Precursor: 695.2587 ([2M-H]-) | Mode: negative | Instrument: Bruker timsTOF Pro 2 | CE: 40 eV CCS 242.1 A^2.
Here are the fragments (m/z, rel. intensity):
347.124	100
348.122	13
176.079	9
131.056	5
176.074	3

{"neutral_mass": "348.1321", "precursor_ion": "C34H39N4O12-", "fragments": "347.124 C17H19N2O6-", "formula": "C17H20N2O6", "rdbe": "9", "groups": "carboxylic acid, amide, lactam, benzene ring, morpholine", "smiles": "O=C(O)C1CN(C(=O)COc2cccc(N3CCCC3=O)c2)CCO1", "name": "4-{2-[3-(2-oxopyrrolidin-1-yl)phenoxy]acetyl}morpholine-2-carboxylic acid"}
